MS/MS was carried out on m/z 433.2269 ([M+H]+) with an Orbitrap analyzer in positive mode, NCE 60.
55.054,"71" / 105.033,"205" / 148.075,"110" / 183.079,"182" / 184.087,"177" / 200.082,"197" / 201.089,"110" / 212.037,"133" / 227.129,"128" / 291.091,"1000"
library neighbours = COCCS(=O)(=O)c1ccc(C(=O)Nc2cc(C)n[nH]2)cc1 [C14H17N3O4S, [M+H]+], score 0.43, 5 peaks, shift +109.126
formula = C22H32N4O3S
fragments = 291.091 C13H15N4O2S+; 212.037 C9H10NO3S+; 201.089 C11H11N3O+; 200.082 C11H10N3O+; 184.087 C11H10N3+; 105.033 C7H5O+; 55.054 C4H7+
smiles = CCN(C1CCCCC1)S(=O)(=O)c1ccc(C(=O)Nc2cc(C)nn2C(C)C)cc1
